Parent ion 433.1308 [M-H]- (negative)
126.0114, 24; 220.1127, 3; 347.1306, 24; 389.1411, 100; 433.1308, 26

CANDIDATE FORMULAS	C16H16F2N10O3 (+1.3 ppm), C17H24ClFN4O6 (+2.8 ppm), C17H33Cl2FN2OS2 (-3.4 ppm), C24H23N2O4P (-3.4 ppm), C25H23ClN2O3 (-3.8 ppm); 119 CHNOPSFCl formulas within 5 ppm
FORMULA	C25H23ClN2O3
FRAGMENTS	389.1411 C24H22ClN2O-; 347.1306 C22H20ClN2-; 126.0114 C6H5ClN-
NEUTRAL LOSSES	CO2 (carbon dioxide) to 389.1411
CLASS	Organoheterocyclic compounds > Quinolines and derivatives > Phenylquinolines
SMILES	CC(=O)N1c2ccc(-c3ccc(C(=O)O)cc3)cc2C(Nc2ccc(Cl)cc2)CC1C
INSTRUMENT	Orbitrap ID-X
COLLISION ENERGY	NCE 30
